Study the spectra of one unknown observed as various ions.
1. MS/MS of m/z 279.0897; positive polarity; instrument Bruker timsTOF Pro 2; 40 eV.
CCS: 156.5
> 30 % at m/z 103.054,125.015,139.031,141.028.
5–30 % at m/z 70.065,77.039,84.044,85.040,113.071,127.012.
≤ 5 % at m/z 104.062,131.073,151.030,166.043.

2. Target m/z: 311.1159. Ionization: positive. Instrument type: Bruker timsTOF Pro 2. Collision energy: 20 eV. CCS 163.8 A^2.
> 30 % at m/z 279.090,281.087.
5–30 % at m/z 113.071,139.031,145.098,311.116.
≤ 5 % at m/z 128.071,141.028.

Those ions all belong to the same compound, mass 310.1086 from 279.0897 as [M+H-CH3OH]+, 310.1086 from 311.1159 as [M+H]+.
Write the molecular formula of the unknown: C15H19ClN2O3. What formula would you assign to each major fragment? from the [M+H-CH3OH]+ precursor, 139.031 C8H8Cl+; 125.015 C7H6Cl+; 113.071 C5H9N2O+; 103.054 C8H7+; 85.040 C3H5N2O+. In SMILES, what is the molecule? c1ccc(Cl)cc1CCC(=O)NC1CCN(C(=O)OC)C1. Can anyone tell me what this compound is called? methyl 3-[3-(3-chlorophenyl)propanamido]pyrrolidine-1-carboxylate.
